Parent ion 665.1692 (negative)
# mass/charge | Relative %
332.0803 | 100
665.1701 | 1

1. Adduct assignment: [2M-H]-
2. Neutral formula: C16H16ClN3O3
3. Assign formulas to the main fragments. 332.0803 C16H15ClN3O3-
4. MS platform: Bruker timsTOF Pro 2
5. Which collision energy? 20 eV
6. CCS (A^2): 250.1
